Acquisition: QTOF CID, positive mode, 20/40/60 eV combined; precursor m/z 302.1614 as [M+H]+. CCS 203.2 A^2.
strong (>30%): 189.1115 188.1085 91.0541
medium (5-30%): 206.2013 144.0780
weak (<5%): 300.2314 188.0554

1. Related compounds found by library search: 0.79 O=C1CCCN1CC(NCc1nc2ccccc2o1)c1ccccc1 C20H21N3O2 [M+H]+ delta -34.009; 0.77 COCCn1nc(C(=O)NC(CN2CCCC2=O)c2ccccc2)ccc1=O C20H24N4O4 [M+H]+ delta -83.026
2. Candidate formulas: C15H19N5O2 (+0.8 ppm), C11H24FNO7 (+1.5 ppm), C13H24N3O3P (-4.7 ppm), C12H25F2NO3S (+6.0 ppm), C8H24FN7S2 (+7.5 ppm); 23 CHNOPSFCl formulas within 10 ppm
3. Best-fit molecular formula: C15H19N5O2
4. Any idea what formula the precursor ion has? C15H20N5O2+
5. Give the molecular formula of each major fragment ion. 188.1085 C12H14NO+
6. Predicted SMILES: O=C(NCc1n[nH]c(=O)[nH]1)c1ccc(N2CCCCC2)cc1
